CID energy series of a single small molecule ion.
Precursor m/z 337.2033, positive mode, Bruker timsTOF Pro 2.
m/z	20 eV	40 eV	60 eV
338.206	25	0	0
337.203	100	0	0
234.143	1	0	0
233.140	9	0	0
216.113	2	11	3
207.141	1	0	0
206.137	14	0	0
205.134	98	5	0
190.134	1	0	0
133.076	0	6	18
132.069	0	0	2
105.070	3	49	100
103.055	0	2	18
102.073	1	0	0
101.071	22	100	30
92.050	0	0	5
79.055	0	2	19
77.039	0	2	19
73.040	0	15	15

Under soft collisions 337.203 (C20H25N4O+) leads; under hard collisions 105.070 (C8H9+) leads.
{"adduct": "[M+H]+", "fragments": "216.113 C12H14N3O+; 205.134 C12H17N2O+; 133.076 C8H9N2+; 105.070 C8H9+; 103.055 C8H7+; 101.071 C4H9N2O+; 79.055 C6H7+; 77.039 C6H5+", "formula": "C20H24N4O", "name": "3-[3-(2-methyl-1H-1,3-benzodiazol-1-yl)propyl]-1-(1-phenylethyl)urea", "smiles": "Cc1nc2ccccc2n1CCCNC(=O)NC(C)c1ccccc1"}
